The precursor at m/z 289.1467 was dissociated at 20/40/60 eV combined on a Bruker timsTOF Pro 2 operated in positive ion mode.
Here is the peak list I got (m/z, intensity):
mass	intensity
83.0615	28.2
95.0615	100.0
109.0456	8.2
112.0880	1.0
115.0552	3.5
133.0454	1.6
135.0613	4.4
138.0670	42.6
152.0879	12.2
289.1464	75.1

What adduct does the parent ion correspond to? [M+H]+
Elemental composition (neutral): C15H17FN4O
Best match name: 3-[(1R,2S)-2-(4-fluorophenyl)cyclopropyl]-1-[(1-methyl-1H-pyrazol-4-yl)methyl]urea
What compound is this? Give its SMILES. Cn1cc(CNC(=O)NC2CC2c2ccc(F)cc2)cn1
